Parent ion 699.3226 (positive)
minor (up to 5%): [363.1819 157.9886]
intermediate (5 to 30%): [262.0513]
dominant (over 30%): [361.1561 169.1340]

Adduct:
[2M+Na]+
Which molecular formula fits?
C17H26N2O3S
Suggested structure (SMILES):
O=C(NCCS(=O)(=O)CCc1ccccc1)N1CCCCCC1
What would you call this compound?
N-[2-(2-phenylethanesulfonyl)ethyl]azepane-1-carboxamide
MS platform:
Bruker timsTOF Pro 2
Collision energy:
60 eV
CCS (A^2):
261.6
